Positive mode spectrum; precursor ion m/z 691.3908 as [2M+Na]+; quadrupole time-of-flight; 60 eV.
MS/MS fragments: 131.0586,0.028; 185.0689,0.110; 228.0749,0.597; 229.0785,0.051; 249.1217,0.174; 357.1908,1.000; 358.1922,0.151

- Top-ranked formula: C17H26N4O3
- Top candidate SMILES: C(=O)(CCNC(=O)N1CCC(OCC)CC1)Nc1ccc(C)cn1
- Chemical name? 3-[(4-ethoxypiperidine-1-carbonyl)amino]-N-(5-methylpyridin-2-yl)propanamide
